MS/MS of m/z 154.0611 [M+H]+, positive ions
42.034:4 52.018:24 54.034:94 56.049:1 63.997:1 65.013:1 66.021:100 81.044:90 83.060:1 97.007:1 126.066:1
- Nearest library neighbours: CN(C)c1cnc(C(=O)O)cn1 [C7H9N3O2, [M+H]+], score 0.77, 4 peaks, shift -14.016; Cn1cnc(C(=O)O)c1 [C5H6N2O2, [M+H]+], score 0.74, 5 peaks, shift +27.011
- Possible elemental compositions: C6H7N3O2 (0.0 ppm)
- Predicted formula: C6H7N3O2
- Composition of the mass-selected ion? C6H8N3O2+
- What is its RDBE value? 5
- Candidate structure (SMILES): CNc1cnc(C(=O)O)cn1
- MS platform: Orbitrap ID-X
- Collision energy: 60% (normalized)
